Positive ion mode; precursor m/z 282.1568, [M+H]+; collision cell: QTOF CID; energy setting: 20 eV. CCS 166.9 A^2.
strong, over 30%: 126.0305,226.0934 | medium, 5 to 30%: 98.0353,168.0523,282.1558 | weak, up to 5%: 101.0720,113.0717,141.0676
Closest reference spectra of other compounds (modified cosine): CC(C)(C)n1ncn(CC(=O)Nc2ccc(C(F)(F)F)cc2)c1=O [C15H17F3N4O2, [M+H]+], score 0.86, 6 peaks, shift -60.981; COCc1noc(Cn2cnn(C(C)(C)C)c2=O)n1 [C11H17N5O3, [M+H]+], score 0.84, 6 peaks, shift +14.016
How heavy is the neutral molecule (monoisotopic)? 281.1488
Formula: C12H19N5O3
Inferred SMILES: COC(C)c1noc(Cn2cnn(C(C)(C)C)c2=O)n1
